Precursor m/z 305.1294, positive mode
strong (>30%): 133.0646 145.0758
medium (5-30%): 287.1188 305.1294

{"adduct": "[M+H]+", "neutral_mass": "304.1212", "formula": "C19H16N2O2", "precursor_ion": "C19H17N2O2+", "fragments": "287.1188 C19H15N2O+, 145.0758 C9H9N2+, 133.0646 C9H9O+", "smiles": "O=C(Cc1ccc2c(c1)CCO2)Nc1cccc2cccnc12", "instrument": "Orbitrap ID-X", "collision_energy": "NCE 30"}
